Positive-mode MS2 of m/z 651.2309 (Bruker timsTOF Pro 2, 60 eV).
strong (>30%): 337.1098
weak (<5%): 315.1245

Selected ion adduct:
[2M+Na]+
Proposed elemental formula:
C16H18N4OS
Note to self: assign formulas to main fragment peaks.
337.1098 C16H18N4NaOS+
